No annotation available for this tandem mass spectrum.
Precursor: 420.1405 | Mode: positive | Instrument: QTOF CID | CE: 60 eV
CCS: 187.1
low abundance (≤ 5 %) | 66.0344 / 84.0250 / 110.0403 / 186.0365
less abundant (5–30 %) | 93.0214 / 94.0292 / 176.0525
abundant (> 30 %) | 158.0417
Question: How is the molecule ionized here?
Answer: [M+H]+
Question: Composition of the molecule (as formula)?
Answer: C17H23F2N3O5S
Question: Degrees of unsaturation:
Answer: 7
Question: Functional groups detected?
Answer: amide; sulfonamide; pyridine; piperidine; morpholine
Question: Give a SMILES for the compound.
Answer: O=C(c1cccc(OCC(F)F)n1)N1CCCC(S(=O)(=O)N2CCOCC2)C1
